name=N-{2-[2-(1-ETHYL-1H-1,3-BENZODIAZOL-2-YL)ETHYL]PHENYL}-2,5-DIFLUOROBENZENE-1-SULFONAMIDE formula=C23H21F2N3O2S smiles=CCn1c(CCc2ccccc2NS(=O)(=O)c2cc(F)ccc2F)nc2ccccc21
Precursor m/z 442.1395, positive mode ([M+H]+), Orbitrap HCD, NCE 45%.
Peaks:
120.0805 77 (C8H10N+)
146.0836 19 (C9H10N2+)
159.0914 100 (C10H11N2+)
160.0993 38 (C10H12N2+)
173.1072 61 (C11H13N2+)
236.1181 29 (C15H14N3+)
249.1385 42 (C17H17N2+)
265.1573 49
